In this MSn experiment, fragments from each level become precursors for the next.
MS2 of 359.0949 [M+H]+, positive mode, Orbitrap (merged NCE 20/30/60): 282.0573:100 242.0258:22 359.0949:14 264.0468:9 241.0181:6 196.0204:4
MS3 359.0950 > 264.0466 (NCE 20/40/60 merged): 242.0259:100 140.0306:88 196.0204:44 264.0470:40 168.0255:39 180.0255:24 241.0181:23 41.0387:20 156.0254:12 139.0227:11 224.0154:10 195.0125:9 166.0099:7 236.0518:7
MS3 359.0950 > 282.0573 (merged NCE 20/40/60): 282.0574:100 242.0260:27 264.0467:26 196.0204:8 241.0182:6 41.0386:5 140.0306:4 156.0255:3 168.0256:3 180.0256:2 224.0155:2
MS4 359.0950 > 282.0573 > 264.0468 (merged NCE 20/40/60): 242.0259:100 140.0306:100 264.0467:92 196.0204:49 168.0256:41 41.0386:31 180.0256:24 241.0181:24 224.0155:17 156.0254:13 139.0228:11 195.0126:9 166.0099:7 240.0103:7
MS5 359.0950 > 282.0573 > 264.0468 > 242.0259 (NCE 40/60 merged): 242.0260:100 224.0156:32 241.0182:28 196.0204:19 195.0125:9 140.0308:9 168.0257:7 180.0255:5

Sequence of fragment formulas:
C17H13F2N4O3+ -(C4H5N3)-> C13H8F2NO3+
{"formula": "C17H12F2N4O3", "smiles": "CC1COc2c(F)c(F)cc3c(=O)c(C(=O)Nc4ncccn4)cn1c23"}
